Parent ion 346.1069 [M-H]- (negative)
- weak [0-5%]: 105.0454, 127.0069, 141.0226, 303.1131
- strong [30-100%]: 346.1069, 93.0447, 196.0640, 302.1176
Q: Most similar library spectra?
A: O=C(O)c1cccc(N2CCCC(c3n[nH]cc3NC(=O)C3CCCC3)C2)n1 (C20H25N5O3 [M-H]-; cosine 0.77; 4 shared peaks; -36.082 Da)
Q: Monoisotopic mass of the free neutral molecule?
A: 347.1149
Q: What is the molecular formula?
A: C16H18ClN5O2
Q: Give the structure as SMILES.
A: O=C(O)c1cnc(N2CCN(CCc3cnccn3)CC2)c(Cl)c1
Q: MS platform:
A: Bruker timsTOF Pro 2
Q: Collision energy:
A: 20 eV
Q: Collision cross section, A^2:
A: 218.4
